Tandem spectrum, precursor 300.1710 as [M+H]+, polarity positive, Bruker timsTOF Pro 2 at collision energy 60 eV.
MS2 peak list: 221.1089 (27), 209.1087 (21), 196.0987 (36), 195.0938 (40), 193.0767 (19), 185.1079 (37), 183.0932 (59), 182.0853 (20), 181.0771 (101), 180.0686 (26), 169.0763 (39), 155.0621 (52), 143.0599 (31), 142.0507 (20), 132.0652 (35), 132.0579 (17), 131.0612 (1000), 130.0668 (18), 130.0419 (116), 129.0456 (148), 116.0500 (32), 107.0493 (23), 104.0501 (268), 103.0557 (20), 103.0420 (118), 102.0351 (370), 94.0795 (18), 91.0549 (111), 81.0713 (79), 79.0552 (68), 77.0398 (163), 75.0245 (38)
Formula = C17H21N3O2
Smiles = N#Cc1ccc(N2CCC(C3OCCC3C(N)=O)CC2)cc1
